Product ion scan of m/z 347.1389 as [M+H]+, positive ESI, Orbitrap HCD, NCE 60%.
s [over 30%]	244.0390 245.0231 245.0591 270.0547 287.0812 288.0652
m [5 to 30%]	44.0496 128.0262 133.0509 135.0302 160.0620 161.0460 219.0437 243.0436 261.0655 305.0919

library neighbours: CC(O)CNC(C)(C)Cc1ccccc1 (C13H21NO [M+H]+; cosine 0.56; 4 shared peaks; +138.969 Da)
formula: C16H19ClN6O
class: Imidazopyrimidines / Purines and purine derivatives
groups: alcohol; aniline nitrogen; benzene ring; imidazole; pyrimidine; aryl chloride
smiles: CC(C)n1cnc2c(Nc3cccc(Cl)c3)nc(NCCO)nc21
